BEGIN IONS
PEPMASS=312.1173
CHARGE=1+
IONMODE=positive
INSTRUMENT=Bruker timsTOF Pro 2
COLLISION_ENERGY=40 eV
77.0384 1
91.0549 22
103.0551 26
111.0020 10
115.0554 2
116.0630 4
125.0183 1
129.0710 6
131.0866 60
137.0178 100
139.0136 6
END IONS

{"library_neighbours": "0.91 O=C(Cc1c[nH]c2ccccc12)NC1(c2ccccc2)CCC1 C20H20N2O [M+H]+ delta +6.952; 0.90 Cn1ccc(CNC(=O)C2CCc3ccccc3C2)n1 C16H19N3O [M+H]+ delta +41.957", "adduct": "[M+H]+", "formula": "C17H17N3OS", "precursor_ion": "C17H18N3OS+", "smiles": "O=C(NCc1cn2ccsc2n1)C1(c2ccccc2)CCC1"}
